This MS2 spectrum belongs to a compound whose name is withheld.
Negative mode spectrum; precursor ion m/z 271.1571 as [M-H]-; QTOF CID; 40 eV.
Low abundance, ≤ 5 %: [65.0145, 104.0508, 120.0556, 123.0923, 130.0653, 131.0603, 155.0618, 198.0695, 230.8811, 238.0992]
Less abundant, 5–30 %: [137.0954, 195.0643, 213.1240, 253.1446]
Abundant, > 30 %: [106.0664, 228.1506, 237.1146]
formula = C15H20N4O
smiles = Cc1ccc(-n2nc(C(C)(C)C)cc2NC(N)=O)cc1
